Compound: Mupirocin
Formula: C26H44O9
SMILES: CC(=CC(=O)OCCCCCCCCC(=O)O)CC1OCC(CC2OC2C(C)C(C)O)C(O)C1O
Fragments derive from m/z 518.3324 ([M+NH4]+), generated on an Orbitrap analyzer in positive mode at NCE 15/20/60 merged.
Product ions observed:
69.0331:32 71.0487:20 79.0538:20 81.0695:27 83.0487:35 93.0695:26 95.0487:26 97.0644:23 105.0695:24 111.0437:24 253.1066:25 265.1427:40 273.1481:22 291.1588:53 309.1694:75 327.1799:100
